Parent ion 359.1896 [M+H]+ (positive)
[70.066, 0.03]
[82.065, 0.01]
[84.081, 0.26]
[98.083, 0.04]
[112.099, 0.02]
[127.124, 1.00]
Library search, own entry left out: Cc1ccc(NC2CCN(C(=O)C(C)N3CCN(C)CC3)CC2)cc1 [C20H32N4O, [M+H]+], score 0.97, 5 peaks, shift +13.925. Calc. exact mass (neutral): 358.1827. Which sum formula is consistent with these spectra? C19H26N4OS. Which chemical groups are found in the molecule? amide, tertiary amine, benzene ring, piperazine, pyrrolidine, thiazole. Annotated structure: CC(C(=O)N1CCCC1c1nc2ccccc2s1)N1CCN(C)CC1. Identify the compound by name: 1-[2-(1,3-benzothiazol-2-yl)pyrrolidin-1-yl]-2-(4-methylpiperazin-1-yl)propan-1-one. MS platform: Bruker timsTOF Pro 2. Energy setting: 40 eV. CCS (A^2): 181.8.
